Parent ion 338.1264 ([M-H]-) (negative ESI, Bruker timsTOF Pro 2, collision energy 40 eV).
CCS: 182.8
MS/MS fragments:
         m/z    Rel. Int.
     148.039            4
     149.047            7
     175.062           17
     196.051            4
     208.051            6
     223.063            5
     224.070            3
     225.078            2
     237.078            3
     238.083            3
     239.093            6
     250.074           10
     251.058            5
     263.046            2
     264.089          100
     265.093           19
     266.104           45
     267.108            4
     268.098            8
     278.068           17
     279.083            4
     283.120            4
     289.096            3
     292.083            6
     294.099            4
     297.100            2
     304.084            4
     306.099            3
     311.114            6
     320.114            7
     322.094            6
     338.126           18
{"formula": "C17H17N5O3", "smiles": "COCC(=O)N1CCc2c(Nc3ncnc4onc(C)c34)cccc21", "name": "2-methoxy-1-[4-({3-methyl-[1,2]oxazolo[5,4-d]pyrimidin-4-yl}amino)-2,3-dihydro-1H-indol-1-yl]ethan-1-one"}
